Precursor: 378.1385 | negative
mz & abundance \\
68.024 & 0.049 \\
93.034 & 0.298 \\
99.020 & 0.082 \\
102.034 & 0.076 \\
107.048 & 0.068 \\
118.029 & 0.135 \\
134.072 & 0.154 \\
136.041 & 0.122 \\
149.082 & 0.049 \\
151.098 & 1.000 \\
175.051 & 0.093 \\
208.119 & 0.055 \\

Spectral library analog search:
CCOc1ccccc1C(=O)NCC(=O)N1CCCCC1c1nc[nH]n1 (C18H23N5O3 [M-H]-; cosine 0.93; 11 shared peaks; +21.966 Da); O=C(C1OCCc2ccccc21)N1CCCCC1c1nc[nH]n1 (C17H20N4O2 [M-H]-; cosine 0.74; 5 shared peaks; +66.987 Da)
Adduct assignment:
[M-H]-
Candidate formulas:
C17H19F2N5O3 (+0.5 ppm), C14H28F3NO3S2 (-1.3 ppm), C12H19F6N5O2 (+3.9 ppm), C16H21N5O6 (-9.0 ppm), C15H27FN3O3PS (-9.8 ppm); 92 CHNOPSFCl formulas within 10 ppm
Based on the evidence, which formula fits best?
C17H19F2N5O3
Note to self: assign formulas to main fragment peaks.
151.098 C7H11N4-; 136.041 C7H6NO2-; 134.072 C7H8N3-; 118.029 C7H4NO-; 93.034 C6H5O-
What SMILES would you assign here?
O=C(NCC(=O)N1CCCCC1c1nc[nH]n1)c1ccccc1OC(F)F
Instrument:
Bruker timsTOF Pro 2
Collision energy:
60 eV
Collision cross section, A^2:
190.3
